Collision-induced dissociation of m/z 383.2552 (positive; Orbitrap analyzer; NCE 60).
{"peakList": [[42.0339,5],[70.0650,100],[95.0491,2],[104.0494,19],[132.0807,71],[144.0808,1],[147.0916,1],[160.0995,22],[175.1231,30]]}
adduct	[M+H]+
fragments	175.1231 C11H15N2+; 132.0807 C9H10N+; 70.0650 C4H8N+
formula	C21H30N6O
rdbe	10
groups	amide, primary amine, tertiary amine, aniline nitrogen, benzene ring, piperazine, pyrrolidine
smiles	Cn1nccc1C1CN(C(=O)CCN2CCN(c3ccccc3)CC2)CC1N
